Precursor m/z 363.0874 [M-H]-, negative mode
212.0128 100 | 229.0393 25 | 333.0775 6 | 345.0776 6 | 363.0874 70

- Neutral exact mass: 364.0954
- Elemental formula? C14H16N6O4S
- Canonical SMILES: O=c1[nH]c2ccc(S(=O)(=O)NCc3nc(C4CCCO4)n[nH]3)cc2[nH]1
- Instrument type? Orbitrap ID-X
- Which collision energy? NCE 20%
